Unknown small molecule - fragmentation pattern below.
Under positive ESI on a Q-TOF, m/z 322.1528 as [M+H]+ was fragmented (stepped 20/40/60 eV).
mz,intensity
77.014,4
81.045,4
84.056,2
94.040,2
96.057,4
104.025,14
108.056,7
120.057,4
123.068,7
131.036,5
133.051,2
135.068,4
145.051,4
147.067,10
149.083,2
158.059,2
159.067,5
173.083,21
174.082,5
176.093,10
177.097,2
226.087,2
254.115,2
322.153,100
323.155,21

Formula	C15H15N9
Smiles	Cc1nc2cncc(N3CCN(c4cnc(C#N)cn4)CC3)n2n1
